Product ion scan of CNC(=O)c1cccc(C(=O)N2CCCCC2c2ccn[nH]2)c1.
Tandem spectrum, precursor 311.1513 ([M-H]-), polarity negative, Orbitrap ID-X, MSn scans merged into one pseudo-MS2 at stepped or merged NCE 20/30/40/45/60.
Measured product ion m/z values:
Peak: 41.9983, Intensity: 97 CNO- / Peak: 67.0301, Intensity: 3 C3H3N2- / Peak: 80.0378, Intensity: 3 C4H4N2- / Peak: 81.0458, Intensity: 2 C4H5N2- / Peak: 117.0459, Intensity: 20 C7H5N2- / Peak: 119.0503, Intensity: 6 C8H7O- / Peak: 120.0455, Intensity: 18 C7H6NO- / Peak: 133.0770, Intensity: 34 C8H9N2-
Peak: 134.0611, Intensity: 4 C8H8NO- / Peak: 177.0663, Intensity: 78 C9H9N2O2- / Peak: 311.1509, Intensity: 100 C17H19N4O2-
